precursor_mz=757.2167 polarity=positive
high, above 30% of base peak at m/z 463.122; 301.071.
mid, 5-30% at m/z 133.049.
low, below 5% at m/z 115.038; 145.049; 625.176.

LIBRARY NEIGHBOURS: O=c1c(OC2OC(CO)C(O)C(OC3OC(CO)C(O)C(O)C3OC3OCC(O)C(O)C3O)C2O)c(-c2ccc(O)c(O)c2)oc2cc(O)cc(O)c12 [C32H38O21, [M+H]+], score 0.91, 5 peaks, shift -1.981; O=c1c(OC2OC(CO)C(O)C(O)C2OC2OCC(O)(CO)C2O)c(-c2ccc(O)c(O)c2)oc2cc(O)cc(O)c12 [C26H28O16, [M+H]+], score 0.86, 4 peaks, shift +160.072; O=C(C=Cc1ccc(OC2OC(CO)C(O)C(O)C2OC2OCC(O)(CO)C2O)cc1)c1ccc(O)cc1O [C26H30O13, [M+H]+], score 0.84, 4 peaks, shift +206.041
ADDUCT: [M+H]+
FORMULA: C33H40O20
CLASS: Phenylpropanoids and polyketides > Flavonoids
NP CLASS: Shikimates and Phenylpropanoids > Flavonoids > Flavonols
SMILES: COc1cc(O)c2c(=O)c(OC3OC(CO)C(O)C(O)C3OC3OCC(O)(CO)C3O)c(-c3ccc(OC4OC(CO)C(O)C(O)C4O)cc3)oc2c1
NAME: Complanatoside b
REPORTED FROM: Astragalus complanatus
INSTRUMENT: Orbitrap ID-X
COLLISION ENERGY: NCE 15
